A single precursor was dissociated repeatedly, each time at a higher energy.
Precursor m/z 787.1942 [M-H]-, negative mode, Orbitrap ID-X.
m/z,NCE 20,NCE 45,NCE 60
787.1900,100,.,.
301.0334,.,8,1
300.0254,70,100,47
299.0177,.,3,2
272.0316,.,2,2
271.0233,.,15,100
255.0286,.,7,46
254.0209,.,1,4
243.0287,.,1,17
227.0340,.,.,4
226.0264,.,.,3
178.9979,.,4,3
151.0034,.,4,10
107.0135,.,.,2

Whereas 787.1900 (C33H39O22-) is the most intense fragment under gentle conditions, 271.0233 (C14H7O6-) prevails under harsh ones.
Question: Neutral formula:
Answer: C33H40O22
Question: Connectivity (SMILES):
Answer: O1C(CO)C(O)C(O)C(O)C1OC1C(OC2C(Oc3c(-c4ccc(O)c(O)c4)oc4cc(O)cc(O)c4c3=O)OC(CO)C(O)C2O)OC(CO)C(O)C1O
Question: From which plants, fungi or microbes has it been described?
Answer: Pisum sativum
